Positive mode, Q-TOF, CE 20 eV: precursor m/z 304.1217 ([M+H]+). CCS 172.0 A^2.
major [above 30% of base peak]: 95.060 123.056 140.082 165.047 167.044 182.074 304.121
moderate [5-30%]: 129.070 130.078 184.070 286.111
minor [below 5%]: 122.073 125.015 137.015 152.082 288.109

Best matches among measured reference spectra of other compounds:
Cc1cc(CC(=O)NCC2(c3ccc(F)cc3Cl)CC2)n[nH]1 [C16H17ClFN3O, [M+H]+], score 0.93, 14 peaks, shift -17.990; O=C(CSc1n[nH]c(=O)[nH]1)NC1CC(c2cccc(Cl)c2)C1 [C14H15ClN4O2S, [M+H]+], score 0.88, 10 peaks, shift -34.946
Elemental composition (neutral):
C16H18ClN3O
Annotate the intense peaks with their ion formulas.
286.111 C16H17ClN3+, 182.074 C10H13ClN+, 165.047 C10H10Cl+, 140.082 C6H10N3O+, 130.078 C10H10+, 129.070 C10H9+, 123.056 C6H7N2O+, 95.060 C5H7N2+
Output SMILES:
Cc1cc(CC(=O)NCC2(c3ccccc3Cl)CC2)n[nH]1
